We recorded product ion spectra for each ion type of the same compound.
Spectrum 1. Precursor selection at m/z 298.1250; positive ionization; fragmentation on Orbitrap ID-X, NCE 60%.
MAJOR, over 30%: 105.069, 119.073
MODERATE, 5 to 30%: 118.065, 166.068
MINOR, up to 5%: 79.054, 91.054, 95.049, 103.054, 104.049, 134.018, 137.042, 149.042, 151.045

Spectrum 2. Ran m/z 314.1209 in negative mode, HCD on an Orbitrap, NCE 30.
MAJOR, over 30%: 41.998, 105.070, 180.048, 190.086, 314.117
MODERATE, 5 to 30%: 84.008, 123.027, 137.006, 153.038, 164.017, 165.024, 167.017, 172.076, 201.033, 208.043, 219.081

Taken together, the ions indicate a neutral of 315.1283 from 298.1250 as [M+H-H2O]+, 315.1282 from 314.1209 as [M-H]-.
Formula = C18H21NO2S
Fragments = from the [M-H]- precursor, 190.086 C11H12NO2-; 180.048 C9H10NOS-; 137.006 C7H5OS-; 105.070 C8H9-; 41.998 CNO-
Smiles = CSc1ccc(C(O)CNC(=O)Cc2cccc(C)c2)cc1
